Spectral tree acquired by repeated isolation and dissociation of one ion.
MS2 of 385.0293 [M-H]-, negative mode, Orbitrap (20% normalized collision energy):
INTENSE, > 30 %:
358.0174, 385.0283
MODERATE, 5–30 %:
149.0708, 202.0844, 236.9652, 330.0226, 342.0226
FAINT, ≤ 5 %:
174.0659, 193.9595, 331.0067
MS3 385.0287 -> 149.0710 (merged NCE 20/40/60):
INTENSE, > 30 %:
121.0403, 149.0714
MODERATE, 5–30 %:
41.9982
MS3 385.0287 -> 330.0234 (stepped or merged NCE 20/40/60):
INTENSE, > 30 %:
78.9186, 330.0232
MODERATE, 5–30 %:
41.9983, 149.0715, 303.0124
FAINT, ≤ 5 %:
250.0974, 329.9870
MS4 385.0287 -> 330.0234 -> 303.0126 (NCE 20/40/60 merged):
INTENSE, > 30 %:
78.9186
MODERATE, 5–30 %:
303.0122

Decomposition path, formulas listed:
C17H14BrN4O2- -(C2HNO)-> C15H13BrN3O- -(CHN)-> C14H12BrN2O-
Q: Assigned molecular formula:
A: C17H15BrN4O2
Q: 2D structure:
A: O=C(Cn1c2c(c(=O)n3ncnc13)CCCC2)c1ccc(Br)cc1
